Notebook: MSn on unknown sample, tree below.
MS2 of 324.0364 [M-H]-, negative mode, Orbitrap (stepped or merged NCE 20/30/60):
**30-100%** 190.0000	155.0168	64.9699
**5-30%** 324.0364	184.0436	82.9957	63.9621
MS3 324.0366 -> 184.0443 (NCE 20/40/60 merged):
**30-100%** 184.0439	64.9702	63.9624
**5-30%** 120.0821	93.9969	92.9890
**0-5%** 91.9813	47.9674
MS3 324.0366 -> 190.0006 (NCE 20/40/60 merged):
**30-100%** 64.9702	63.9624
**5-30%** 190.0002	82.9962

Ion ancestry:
C14H14NO4S2- -(C6H4O2S)-> C8H10NO2S-
C14H14NO4S2- -(C8H6O2)-> C6H8NO2S2-
formula: C14H15NO4S2
smiles: Cc1ccc(C(=O)O)cc1S(=O)(=O)N(C)Cc1cccs1
